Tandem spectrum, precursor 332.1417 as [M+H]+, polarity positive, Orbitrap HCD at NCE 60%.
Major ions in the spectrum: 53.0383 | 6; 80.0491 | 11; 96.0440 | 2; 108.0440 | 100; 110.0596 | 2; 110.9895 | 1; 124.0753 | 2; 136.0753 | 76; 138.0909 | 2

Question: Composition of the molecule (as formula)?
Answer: C17H21N3O2S
Question: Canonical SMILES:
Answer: N1(C(=O)c2cccs2)CCN(Cc2ccc(=O)n(CC)c2)CC1
Question: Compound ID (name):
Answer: 1-ETHYL-5-{[4-(THIOPHENE-2-CARBONYL)PIPERAZIN-1-YL]METHYL}-1,2-DIHYDROPYRIDIN-2-ONE
